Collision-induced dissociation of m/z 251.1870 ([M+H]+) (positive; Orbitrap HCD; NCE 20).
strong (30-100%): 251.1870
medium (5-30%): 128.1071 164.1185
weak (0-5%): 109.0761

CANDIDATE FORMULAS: C13H22N4O (+1.4 ppm), C10H23FN4O2 (-3.1 ppm)
FORMULA: C13H22N4O
FRAGMENTS: 164.1185 C9H14N3+; 128.1071 C7H14NO+
SMILES: Cc1cc(NCCCN2CCOCC2)nc(C)n1
